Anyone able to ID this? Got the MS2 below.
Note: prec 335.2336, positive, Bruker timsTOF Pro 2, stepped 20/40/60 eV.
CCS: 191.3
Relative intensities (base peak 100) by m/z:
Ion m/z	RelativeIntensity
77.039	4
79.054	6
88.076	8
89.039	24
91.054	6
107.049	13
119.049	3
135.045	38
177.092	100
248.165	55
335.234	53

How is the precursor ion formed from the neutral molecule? [M+H]+. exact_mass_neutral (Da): 334.2256. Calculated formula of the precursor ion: C19H31N2O3+. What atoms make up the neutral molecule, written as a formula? C19H30N2O3. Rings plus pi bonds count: 6. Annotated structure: CC(C)OCc1ccc(C(=O)NCC(C)(C)N2CCOCC2)cc1.
